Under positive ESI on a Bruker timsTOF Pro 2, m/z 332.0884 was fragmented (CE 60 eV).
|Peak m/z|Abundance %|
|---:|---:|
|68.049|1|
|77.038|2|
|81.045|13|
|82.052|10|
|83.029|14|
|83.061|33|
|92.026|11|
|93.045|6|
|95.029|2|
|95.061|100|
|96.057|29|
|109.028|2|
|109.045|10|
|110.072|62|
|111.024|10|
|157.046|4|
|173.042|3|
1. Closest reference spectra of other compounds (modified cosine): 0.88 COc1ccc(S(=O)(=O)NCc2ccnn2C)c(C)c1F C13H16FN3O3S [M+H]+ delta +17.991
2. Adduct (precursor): [M+H]+
3. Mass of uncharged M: 331.0802
4. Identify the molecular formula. C13H15F2N3O3S
5. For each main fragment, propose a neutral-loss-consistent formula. 157.046 C8H7F2O+, 109.045 C7H6F+, 95.061 C5H7N2+, 93.045 C5H5N2+, 83.061 C4H7N2+, 82.052 C4H6N2+, 81.045 C4H5N2+
6. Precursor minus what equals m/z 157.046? C5H9N3O2S
7. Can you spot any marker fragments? 77.038 = phenyl
8. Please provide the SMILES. Cn1nccc1CNS(=O)(=O)c1ccc(OCC(F)F)cc1
